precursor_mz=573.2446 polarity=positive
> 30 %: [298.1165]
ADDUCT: [2M+Na]+
FORMULA: C14H17N3O3
INSTRUMENT: Bruker timsTOF Pro 2
COLLISION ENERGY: 20 eV
CCS: 245.1
